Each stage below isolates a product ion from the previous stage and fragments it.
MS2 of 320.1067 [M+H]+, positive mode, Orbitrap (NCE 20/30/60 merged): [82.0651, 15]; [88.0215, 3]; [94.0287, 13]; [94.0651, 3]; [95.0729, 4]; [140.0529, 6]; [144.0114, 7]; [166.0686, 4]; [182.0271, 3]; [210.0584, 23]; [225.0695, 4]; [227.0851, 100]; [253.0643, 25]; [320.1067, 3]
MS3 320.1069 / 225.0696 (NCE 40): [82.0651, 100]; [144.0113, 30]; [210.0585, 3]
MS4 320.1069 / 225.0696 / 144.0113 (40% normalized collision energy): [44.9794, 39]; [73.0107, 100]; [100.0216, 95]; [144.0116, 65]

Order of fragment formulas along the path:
C15H18N3O3S+, minus C5H5NO gives C10H13N2O2S+, minus C5H7N gives C5H6NO2S+
Q: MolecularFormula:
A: C15H17N3O3S
Q: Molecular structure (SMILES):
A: c1(C2CCN(C(=O)c3ccc[nH]3)CC2)nc(C)c(C(=O)O)s1
